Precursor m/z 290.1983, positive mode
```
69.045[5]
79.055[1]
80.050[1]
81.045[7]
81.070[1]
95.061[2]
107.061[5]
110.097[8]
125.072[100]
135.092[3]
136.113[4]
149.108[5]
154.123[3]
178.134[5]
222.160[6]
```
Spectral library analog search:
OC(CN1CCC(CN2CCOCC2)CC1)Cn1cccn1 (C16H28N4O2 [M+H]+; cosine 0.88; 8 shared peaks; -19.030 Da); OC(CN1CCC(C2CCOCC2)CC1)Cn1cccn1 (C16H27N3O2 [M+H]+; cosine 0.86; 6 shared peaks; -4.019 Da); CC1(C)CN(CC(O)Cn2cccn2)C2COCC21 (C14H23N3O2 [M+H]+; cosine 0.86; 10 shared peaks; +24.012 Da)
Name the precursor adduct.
[M+H]+
Formulas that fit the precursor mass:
C15H23N5O (+2.6 ppm), C13H28N3O2P (-3.1 ppm), C14H28ClN3O (-3.7 ppm), C15H31NS2 (+4.3 ppm), C10H23F4N5 (+7.1 ppm); 8 CHNOPSFCl formulas within 10 ppm
Which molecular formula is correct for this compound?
C15H23N5O
Which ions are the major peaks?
222.160 C12H20N3O+, 125.072 C6H9N2O+, 110.097 C7H12N+, 81.045 C4H5N2+, 69.045 C3H5N2+
Which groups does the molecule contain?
alcohol, tertiary amine, piperidine, pyrazole
Compound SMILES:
OC(CN1CCC(Cn2cccn2)CC1)Cn1cccn1
Instrument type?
Bruker timsTOF Pro 2
Which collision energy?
40 eV
CCS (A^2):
165.6
